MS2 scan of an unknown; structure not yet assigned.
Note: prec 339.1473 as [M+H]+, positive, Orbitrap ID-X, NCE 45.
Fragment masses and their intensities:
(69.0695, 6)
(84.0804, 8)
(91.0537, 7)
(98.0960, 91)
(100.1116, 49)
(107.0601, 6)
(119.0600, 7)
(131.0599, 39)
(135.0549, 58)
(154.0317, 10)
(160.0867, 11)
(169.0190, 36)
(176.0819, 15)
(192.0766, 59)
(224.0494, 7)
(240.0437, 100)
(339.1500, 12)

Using [M+H]+, the arithmetic 339.1473 - 1.0073 gives 338.1400 Da for M.
Tolerance 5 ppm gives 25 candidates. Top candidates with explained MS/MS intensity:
C15H22N4O3S -3.7 ppm, 100%
C11H18N10OS +4.3 ppm, 72%
C13H16F2N8O -4.4 ppm, 79%
best_formula=C15H22N4O3S ppm_error=-3.7 rdbe=7
Assign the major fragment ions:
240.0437 C9H10N3O3S+, loss of C6H13N
176.0819 C9H10N3O+, loss of C6H13NO2S
160.0867 C9H10N3+, loss of C6H13NO3S
100.1116 C6H14N+, loss of C9H9N3O3S
98.0960 C6H12N+, loss of C9H11N3O3S
Annotation: Cc1nnc(-c2c(C)[nH]c(C)c2S(=O)(=O)N2CCCC(C)C2)o1, C15H22N4O3S
